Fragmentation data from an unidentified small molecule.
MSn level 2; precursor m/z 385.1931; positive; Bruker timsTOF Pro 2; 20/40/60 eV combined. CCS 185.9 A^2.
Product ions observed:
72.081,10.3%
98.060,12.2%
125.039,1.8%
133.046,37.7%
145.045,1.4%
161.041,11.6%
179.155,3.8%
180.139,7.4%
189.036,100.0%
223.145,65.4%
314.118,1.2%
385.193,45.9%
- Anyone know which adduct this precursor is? [M+H]+
- Elemental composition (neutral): C22H25FN2O3
- Which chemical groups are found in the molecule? amide, benzene ring, piperidine, pyrrolidine, furan, aryl fluoride
- SMILES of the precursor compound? O=C(CC1CCN(C(=O)c2occc2-c2ccc(F)cc2)CC1)N1CCCC1
